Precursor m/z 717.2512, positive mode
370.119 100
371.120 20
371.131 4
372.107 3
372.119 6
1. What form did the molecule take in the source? [2M+Na]+
2. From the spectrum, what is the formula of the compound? C17H21N3O3S
3. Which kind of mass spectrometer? Bruker timsTOF Pro 2
4. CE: 40 eV
5. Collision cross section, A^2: 258.9
